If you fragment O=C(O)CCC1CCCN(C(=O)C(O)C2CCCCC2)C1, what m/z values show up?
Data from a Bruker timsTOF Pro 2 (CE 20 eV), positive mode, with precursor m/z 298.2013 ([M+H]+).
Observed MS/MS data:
**large (30-100%)** 298.202 140.108 280.191 158.118
**medium (5-30%)** 204.063
**small (0-5%)** 81.070 184.058 95.086
CCS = 171.5
